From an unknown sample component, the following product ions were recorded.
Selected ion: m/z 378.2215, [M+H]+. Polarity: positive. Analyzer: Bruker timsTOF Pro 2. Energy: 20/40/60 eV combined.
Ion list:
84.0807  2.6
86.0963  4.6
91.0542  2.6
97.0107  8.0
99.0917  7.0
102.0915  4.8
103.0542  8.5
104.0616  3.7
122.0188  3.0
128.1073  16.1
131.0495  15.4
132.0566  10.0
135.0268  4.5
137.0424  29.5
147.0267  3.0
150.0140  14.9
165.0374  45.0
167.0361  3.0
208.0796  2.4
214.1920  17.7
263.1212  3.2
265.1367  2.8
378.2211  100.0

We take [M+H]+, so the intact neutral weighs 378.2215 - 1.0073 = 377.2142 Da.
Formula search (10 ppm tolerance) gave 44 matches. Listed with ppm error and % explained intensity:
C20H31N3O2S +1.4 ppm, 99%
C12H27N9O5 +1.9 ppm, 77%
C15H32ClN7S +3.7 ppm, 74%
C13H28FN9OS +5.5 ppm, 90%
Formula C20H31N3O2S matches the most product ion signal (+1.4 ppm, 7 rings plus double bonds).
Identify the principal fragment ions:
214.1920 C11H24N3O+, loss of C9H8OS
165.0374 C9H9OS+, loss of C11H23N3O
137.0424 C8H9S+, loss of C12H23N3O2
135.0268 C8H7S+, loss of C12H25N3O2
128.1073 C7H14NO+, loss of C13H18N2OS
102.0915 C5H12NO+, loss of C15H20N2OS
99.0917 C5H11N2+, loss of C15H21NO2S
97.0107 C5H5S+, loss of C15H27N3O2
86.0963 C5H12N+, loss of C15H20N2O2S
Q: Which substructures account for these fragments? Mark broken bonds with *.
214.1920 *N1CCN(CC2CN(CC)CCO2)CC1
165.0374 *C(=O)C1CC1c1sccc1C
137.0424 *C1CC1c1sccc1C
135.0268 *C1CC1c1sccc1C
Hit: 4-ethyl-2-({4-[2-(3-methylthiophen-2-yl)cyclopropanecarbonyl]piperazin-1-yl}methyl)morpholine, C20H31N3O2S, Cc1ccsc1C1CC1C(=O)N1CCN(CC2CN(CC)CCO2)CC1
